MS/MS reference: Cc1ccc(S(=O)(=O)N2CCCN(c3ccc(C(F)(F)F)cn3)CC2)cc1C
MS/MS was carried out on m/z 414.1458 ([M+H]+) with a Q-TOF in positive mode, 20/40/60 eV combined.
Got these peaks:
- 414.1464	100
- 244.1056	5
- 215.0794	4
- 203.0793	11
- 201.0640	12
- 189.0640	18
- 187.0484	8
- 177.0638	6
- 175.0482	7
- 169.0323	6
- 163.0484	5
- 146.0218	4
- 105.0700	24
- 83.0729	10
- 82.0651	10
- 68.0496	4
Collision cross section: 192.1
